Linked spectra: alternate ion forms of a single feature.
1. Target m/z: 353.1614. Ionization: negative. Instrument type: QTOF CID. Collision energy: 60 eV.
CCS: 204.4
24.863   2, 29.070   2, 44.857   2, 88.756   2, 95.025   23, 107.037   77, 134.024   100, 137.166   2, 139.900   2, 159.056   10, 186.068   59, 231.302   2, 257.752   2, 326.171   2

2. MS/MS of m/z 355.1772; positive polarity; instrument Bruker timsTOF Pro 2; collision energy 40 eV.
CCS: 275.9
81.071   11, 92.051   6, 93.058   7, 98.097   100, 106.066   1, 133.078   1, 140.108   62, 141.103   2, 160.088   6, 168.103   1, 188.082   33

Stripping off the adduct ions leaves 354.1687 from 353.1614 as [M-H]-; 354.1699 from 355.1772 as [M+H]+.
Formula: C19H22N4O3
Fragments: from the [M-H]- precursor, 186.068 C10H8N3O-, 159.056 C9H7N2O-, 134.024 C7H4NO2-, 95.025 C4H3N2O-
Smiles: CC(=O)NC(C(=O)Nc1ccc(Oc2cnccn2)cc1)C1CCCC1
